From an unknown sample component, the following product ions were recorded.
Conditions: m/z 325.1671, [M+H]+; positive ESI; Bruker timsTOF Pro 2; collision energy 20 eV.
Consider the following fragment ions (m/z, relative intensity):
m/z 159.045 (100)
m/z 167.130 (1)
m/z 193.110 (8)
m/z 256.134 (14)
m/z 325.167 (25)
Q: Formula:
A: C18H20N4O2
Q: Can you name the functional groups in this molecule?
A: amide, benzene ring, piperidine, furan
Q: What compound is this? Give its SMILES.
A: Cc1oc2ccccc2c1C(=O)N1CCCC(Cn2cncn2)C1
